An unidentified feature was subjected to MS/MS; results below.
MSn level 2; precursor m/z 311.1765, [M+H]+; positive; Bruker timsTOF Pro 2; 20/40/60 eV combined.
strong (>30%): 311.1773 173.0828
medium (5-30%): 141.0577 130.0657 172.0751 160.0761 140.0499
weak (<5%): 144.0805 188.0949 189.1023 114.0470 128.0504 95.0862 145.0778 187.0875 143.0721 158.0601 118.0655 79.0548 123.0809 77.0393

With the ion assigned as [M+H]+, the free molecule has mass 311.1765 - 1.0073 = 310.1692.
Even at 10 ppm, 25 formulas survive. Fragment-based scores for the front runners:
C12H22N8S +1.3 ppm, 96%
C19H22N2O2 +3.5 ppm, 100%
C14H20F2N6 -8.1 ppm, 96%
Most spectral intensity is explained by C19H22N2O2; it sits at +3.5 ppm with RDBE 10.
Assign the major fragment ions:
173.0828 C11H11NO+, loss of C8H12NO
172.0751 C11H10NO+, loss of C8H13NO
160.0761 C10H10NO+, loss of C9H13NO
141.0577 C10H7N+, loss of C9H16NO2
130.0657 C9H8N+, loss of C10H15NO2
The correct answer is N-[(2-methoxyquinolin-4-yl)methyl]spiro[2.4]heptane-1-carboxamide, C19H22N2O2, SMILES COc1cc(CNC(=O)C2CC23CCCC3)c2ccccc2n1.
